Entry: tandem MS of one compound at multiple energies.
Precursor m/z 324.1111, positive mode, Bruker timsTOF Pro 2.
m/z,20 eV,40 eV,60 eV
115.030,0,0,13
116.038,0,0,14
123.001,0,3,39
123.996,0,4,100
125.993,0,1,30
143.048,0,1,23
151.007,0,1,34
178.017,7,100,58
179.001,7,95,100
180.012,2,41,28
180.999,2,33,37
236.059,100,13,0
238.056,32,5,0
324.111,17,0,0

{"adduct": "[M+H]+", "fragments": "236.059 C11H11ClN3O+, 179.001 C8H4ClN2O+, 178.017 C8H5ClN3+, 151.007 C7H4ClN2+, 116.038 C7H4N2+", "formula": "C15H18ClN3O3", "name": "5-chloro-N-[1-(oxolan-3-yloxy)propan-2-yl]-1H-indazole-3-carboxamide", "smiles": "CC(COC1CCOC1)NC(=O)c1n[nH]c2ccc(Cl)cc12"}
